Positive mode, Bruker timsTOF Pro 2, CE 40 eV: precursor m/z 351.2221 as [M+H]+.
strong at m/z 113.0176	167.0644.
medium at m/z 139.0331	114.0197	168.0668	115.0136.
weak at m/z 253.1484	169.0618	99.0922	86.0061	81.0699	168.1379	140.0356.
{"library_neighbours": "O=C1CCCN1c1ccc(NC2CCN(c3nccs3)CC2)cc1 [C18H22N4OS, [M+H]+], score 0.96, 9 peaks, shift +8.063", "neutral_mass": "350.2140", "formula": "C18H30N4OS", "smiles": "CC(C)CCC(=O)N1CCN(C2CCN(c3nccs3)CC2)CC1", "name": "4-methyl-1-{4-[1-(1,3-thiazol-2-yl)piperidin-4-yl]piperazin-1-yl}pentan-1-one"}
